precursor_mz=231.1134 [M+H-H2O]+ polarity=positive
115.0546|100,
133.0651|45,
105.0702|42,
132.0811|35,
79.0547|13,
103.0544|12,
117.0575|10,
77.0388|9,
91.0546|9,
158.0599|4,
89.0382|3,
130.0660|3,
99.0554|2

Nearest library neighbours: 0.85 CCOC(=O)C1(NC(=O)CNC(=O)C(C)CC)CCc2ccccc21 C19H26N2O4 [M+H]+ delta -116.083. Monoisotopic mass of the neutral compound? 248.1161. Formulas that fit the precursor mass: C13H16N2O3 (+2.4 ppm), C11H21O4P (-4.3 ppm), C13H16F4 (-8.6 ppm), C13H19ClF2 (+9.5 ppm); 11 CHNOPSFCl formulas within 10 ppm. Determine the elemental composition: C13H16N2O3. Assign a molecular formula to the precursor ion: C13H15N2O2+. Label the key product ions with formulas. 133.0651 C9H9O+; 132.0811 C9H10N+; 117.0575 C8H7N+; 115.0546 C9H7+; 105.0702 C8H9+; 103.0544 C8H7+; 79.0547 C6H7+; 77.0388 C6H5+. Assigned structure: CNC(=O)CC(=O)NC1c2ccccc2CC1O. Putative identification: N'-[(1R,2S)-2-hydroxy-2,3-dihydro-1H-inden-1-yl]-N-methylpropanediamide. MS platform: Bruker timsTOF Pro 2. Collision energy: 40 eV. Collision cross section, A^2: 149.8.
